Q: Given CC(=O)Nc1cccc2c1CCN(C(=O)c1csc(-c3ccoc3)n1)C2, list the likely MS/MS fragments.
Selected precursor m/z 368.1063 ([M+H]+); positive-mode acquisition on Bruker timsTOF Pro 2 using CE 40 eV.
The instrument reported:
[106.029, 5.9]  [132.081, 12.9]  [144.081, 3.0]  [150.001, 12.4]  [177.996, 100.0]  [196.006, 5.1]
